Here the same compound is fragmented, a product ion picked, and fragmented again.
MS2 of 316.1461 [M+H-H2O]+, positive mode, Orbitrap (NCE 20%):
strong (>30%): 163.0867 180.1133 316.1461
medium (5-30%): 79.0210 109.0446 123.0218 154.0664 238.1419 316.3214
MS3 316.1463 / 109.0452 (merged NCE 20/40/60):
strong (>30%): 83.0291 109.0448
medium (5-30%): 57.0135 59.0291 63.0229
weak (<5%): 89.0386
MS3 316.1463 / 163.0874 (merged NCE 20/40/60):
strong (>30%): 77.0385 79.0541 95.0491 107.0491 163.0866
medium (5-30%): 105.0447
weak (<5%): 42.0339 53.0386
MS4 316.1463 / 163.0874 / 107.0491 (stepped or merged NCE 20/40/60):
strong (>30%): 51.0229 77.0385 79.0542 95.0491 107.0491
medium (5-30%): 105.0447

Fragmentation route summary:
C17H19FN3O2+, minus C10H13N3O2 gives C7H6F+
Chemical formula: C17H20FN3O3. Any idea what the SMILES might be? Cc1noc(C2CC(O)C(CNC(=O)Cc3ccc(F)cc3)C2)n1.
